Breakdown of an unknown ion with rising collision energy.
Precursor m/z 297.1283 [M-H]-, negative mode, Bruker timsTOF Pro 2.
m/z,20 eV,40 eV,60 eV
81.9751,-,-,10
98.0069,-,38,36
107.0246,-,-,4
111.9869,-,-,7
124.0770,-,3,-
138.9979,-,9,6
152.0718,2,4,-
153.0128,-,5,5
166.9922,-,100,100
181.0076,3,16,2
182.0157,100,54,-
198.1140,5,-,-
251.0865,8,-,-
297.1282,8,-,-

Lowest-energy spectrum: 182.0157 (C7H6N2O2S-) on top. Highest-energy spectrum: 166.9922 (C6H3N2O2S-) on top.
Interpreted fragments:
182.0157 C7H6N2O2S-, 181.0076 C7H5N2O2S-, 166.9922 C6H3N2O2S-, 98.0069 C4H4NS-
Molecular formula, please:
C14H22N2O3S
Structure, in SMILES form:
CCOC1CC(O)(CNC(=O)c2csnc2C)C1(C)C
Structure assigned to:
N-[(3-ethoxy-1-hydroxy-2,2-dimethylcyclobutyl)methyl]-3-methyl-1,2-thiazole-4-carboxamide
